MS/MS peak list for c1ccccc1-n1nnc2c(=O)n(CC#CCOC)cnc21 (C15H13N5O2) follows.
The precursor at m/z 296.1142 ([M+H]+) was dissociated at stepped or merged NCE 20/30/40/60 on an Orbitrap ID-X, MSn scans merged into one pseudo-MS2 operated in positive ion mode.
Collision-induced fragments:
68.0492 [14]
88.0181 [10]
114.0337 [68]
131.0602 [10]
141.0445 [56]
168.0555 [96]
169.0395 [17]
179.0603 [19]
181.0759 [42]
186.0661 [50]
206.0713 [24]
207.0790 [74]
208.0868 [31]
236.0817 [11]
264.0877 [100] (C14H10N5O+)
296.1138 [23] (C15H14N5O2+)
